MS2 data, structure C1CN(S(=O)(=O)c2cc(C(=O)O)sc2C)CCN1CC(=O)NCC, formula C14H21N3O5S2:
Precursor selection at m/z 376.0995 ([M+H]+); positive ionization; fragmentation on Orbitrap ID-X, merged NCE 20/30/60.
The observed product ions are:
303.0468 100 C11H15N2O4S2+
97.0759 51 C5H9N2+
56.0494 18 C3H6N+
376.0992 18 C14H22N3O5S2+
99.0915 14 C5H11N2+
83.0602 10 C4H7N2+
155.0160 9
70.0650 9 C4H8N+
98.0837 7 C5H10N2+
68.0494 7 C4H6N+
69.0572 4 C4H7N+
82.0524 4 C4H6N2+
